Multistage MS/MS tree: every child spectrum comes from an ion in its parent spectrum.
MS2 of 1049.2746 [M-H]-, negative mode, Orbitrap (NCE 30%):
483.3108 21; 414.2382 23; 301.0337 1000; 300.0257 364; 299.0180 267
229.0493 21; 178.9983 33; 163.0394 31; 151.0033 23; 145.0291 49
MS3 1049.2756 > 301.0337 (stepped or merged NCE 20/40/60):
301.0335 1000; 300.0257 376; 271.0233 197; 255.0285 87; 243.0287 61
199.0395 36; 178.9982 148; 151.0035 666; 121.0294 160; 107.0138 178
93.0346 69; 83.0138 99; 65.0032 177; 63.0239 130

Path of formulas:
C47H53O27- -(C32H44O20)-> C15H9O7-
Question: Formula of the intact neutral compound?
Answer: C47H54O27
Question: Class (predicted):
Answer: Flavonoids / Flavonoid glycosides
Question: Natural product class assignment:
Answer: Shikimates and Phenylpropanoids > Flavonoids > Flavonols
Question: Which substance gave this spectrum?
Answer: Camelliquercetiside A
Question: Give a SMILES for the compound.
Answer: CC1OC(OCC2OC(Oc3c(-c4ccc(O)c(O)c4)oc4cc(O)cc(O)c4c3=O)C(OC(=O)C=Cc3ccc(O)cc3)C(OC3OCC(O)C(O)C3O)C2O)C(O)C(OC2OC(CO)C(O)C(O)C2O)C1O
Question: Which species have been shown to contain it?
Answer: Camellia sinensis
